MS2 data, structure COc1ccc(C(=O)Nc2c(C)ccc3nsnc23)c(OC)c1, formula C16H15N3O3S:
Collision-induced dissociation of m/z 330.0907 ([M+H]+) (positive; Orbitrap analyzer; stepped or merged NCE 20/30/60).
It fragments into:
major, >30%: [165.0545 / 312.0800]
moderate, 5-30%: [122.0360 / 282.0333 / 330.0898]
minor, <5%: [109.0646 / 137.0595 / 176.0276]
